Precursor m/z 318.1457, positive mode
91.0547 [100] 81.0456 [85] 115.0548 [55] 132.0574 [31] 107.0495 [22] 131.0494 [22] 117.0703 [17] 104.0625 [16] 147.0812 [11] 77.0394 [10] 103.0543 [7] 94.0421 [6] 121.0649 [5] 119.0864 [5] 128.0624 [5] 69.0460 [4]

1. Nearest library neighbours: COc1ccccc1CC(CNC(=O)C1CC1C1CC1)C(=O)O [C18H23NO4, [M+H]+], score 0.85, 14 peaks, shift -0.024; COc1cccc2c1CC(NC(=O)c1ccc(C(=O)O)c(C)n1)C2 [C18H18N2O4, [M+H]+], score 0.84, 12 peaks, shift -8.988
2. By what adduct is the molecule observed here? [M+H]+
3. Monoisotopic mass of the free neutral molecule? 317.1376
4. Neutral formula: C16H19N3O4
5. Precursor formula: C16H20N3O4+
6. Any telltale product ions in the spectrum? 77.0394 = phenyl
7. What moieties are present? carboxylic acid; amide; methoxy; benzene ring; pyrazole
8. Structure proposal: COc1cccc(C(C)(CC(=O)O)NC(=O)Cn2cccn2)c1
9. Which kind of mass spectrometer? Bruker timsTOF Pro 2
10. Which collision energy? 60 eV
11. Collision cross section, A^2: 175.1
